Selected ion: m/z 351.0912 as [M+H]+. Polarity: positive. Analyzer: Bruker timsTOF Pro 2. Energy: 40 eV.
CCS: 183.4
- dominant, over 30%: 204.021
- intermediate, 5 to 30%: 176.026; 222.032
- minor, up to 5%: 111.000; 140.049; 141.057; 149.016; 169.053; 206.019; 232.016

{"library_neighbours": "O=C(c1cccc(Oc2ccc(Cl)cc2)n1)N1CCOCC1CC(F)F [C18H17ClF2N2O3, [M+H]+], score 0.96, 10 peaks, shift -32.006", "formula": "C17H16ClFN2O3", "fragments": "204.021 C11H7ClNO+, 176.026 C10H7ClN+", "rdbe": "10", "groups": "amide; alcohol; benzene ring; pyridine; pyrrolidine; aryl chloride", "name": "{1-[6-(4-chlorophenoxy)pyridine-2-carbonyl]-3-fluoropyrrolidin-3-yl}methanol", "smiles": "O=C(c1cccc(Oc2ccc(Cl)cc2)n1)N1CCC(F)(CO)C1"}
